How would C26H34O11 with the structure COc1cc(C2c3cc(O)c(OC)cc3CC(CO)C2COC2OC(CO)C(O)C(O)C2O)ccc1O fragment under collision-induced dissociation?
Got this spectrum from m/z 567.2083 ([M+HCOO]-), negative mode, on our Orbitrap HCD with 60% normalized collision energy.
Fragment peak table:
big peaks: 59.014 [C2H3O2-] / 71.014 [C3H3O2-] / 344.125 [C19H20O6-]
mid-size peaks: 85.029 [C4H5O2-] / 89.024 [C3H5O3-] / 101.024 [C4H5O3-] / 109.029 [C6H5O2-] / 159.045 [C10H7O2-] / 173.061 [C11H9O2-] / 241.050 [C14H9O4-] / 255.065 [C15H11O4-] / 313.107 [C18H17O5-]
